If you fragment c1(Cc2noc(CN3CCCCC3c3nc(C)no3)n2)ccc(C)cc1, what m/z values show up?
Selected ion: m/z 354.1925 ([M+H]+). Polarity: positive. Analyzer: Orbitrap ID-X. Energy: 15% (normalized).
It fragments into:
96.0807 89
105.0699 45
180.1131 999
270.1600 734
354.1919 70
